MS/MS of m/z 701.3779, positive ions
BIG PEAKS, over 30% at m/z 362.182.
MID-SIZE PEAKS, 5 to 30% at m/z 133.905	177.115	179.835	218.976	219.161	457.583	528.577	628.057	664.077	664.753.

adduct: [2M+Na]+
neutral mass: 339.1947
formula: C20H25N3O2
instrument: Bruker timsTOF Pro 2
collision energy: 20/40/60 eV combined
ccs: 264.2
